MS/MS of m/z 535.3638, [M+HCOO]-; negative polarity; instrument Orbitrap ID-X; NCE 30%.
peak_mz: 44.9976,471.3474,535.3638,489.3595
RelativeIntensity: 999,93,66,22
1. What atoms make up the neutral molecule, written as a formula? C30H50O5
2. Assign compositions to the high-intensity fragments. 471.3474 C30H47O4-
3. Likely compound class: Lipids and lipid-like molecules / Prenol lipids
4. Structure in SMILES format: CC(CC(O)C(O)C(C)(C)O)C1=C2CC(O)C3C4(C)CCC(=O)C(C)(C)C4CCC3(C)C2(C)CC1
5. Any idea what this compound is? Alisol A
6. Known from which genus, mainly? Alisma
